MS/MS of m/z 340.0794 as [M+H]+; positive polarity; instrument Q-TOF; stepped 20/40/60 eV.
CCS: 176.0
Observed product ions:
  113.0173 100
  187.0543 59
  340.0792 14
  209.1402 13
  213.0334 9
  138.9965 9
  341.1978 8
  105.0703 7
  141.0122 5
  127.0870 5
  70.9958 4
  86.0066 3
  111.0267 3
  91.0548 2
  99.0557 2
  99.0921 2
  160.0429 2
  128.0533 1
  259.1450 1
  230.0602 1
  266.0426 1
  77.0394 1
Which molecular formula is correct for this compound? C14H17N3O3S2. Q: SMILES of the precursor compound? N(C(=O)NCCc1cccs1)c1nc(CC(=O)OCC)cs1.
